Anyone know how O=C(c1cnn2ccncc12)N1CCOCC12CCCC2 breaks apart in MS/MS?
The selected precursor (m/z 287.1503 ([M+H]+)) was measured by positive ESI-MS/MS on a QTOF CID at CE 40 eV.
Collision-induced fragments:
strong (>30%): 146.0354 [C7H4N3O+] 148.0511 [C7H6N3O+]
medium (5-30%): 119.0486 [C8H7O+] 120.0563 [C6H6N3+] 174.0540 189.0783 [C9H9N4O+] 205.0729 [C9H9N4O2+]
weak (<5%): 81.0708 [C6H9+] 92.0505 [C6H6N+] 93.0455 107.0247 118.0406 [C6H4N3+]
